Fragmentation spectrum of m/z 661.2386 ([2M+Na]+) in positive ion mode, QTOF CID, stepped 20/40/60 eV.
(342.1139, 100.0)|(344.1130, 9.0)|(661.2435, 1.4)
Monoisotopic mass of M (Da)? 319.1242. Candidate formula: C17H21NO3S. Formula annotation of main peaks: 342.1139 C17H21NNaO3S+.
